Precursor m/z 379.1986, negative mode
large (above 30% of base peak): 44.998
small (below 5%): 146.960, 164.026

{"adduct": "[M+HCOO]-", "neutral_mass": "334.2005", "formula": "C17H26N4O3", "smiles": "O=C(c1cn(C2CCC2O)nn1)N1CCC(OC2CCCC2)CC1", "instrument": "Orbitrap ID-X", "collision_energy": "NCE 60"}
